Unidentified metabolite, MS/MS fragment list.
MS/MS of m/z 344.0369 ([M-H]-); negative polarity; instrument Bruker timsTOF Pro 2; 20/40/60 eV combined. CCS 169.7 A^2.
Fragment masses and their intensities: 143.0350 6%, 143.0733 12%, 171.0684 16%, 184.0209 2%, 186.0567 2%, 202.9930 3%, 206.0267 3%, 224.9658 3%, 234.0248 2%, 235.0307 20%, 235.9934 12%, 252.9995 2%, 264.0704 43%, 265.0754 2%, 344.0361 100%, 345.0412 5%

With [M-H]- as the ion type, we get M = 344.0369 + 1.0073 = 345.0442.
10 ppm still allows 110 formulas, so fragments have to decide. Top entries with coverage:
C12H10ClF2N5O3 +0.4 ppm, 96%
C11H10F2N5O4P +1.0 ppm, 96%
C14H16ClNO5S +1.2 ppm, 95%
C13H16NO6PS +1.7 ppm, 95%
C9H11ClF3N5O4 -2.9 ppm, 95%
Explained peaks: C14H16ClNO5S ties C12H10ClF2N5O3. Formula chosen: C14H16ClNO5S (+1.2 ppm, RDBE 7).
MS2 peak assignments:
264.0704 C13H14NO3S-, loss of CHClO2
235.9934 C11H7ClNOS-, loss of C3H8O4
235.0307 C11H9NO3S-, loss of C3H6ClO2
202.9930 C8H8ClO2S-, loss of C6H7NO3
For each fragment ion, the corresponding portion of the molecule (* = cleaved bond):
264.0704 *c1ccc(S(=O)(=O)CC)cc1C(=O)N1CCCC1*
202.9930 *c1cc(S(=O)(=O)CC)ccc1Cl
Identification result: (2R)-1-[2-chloro-5-(ethanesulfonyl)benzoyl]pyrrolidine-2-carboxylic acid (C14H16ClNO5S) with SMILES CCS(=O)(=O)c1ccc(Cl)c(C(=O)N2CCCC2C(=O)O)c1.
